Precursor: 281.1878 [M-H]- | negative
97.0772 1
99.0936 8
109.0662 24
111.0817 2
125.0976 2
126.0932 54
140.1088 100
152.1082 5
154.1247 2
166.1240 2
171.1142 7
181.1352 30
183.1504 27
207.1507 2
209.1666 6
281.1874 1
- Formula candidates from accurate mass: C8H26N8OS (+0.2 ppm), C15H26N2O3 (+2.6 ppm), C8H23FN8O2 (+8.1 ppm); 10 CHNOPSFCl formulas within 10 ppm
- Elemental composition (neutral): C15H26N2O3
- Structure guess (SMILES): O=C(O)CCN1CCCN(C(=O)CC2CCCC2)CC1
- Putative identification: 3-[4-(2-cyclopentylacetyl)-1,4-diazepan-1-yl]propanoic acid
- Instrument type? Bruker timsTOF Pro 2
- Energy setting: 40 eV
- CCS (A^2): 171.0
